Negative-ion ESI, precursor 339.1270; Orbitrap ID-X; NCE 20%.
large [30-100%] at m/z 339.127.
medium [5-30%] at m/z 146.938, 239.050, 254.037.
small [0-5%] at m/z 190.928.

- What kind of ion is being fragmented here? [M-H]-
- Neutral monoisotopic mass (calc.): 340.1342
- Which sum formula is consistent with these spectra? C20H21ClN2O
- What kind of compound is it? Indoles and derivatives / Indoles
- SMILES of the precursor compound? CC(C)C(=O)NCC(c1ccccc1Cl)c1c[nH]c2ccccc12
